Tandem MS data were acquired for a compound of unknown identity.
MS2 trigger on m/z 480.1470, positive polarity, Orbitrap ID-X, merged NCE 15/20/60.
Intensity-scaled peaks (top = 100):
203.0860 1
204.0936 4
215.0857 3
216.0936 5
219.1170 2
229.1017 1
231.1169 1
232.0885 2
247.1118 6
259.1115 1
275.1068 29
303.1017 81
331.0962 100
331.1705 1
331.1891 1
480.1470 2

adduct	[M+H]+
formula	C26H25NO6S
smiles	CSCCC(NC(=O)Cc1c(C)c2cc3c(-c4ccc(C)cc4)coc3cc2oc1=O)C(=O)O
name	EiM07-29218
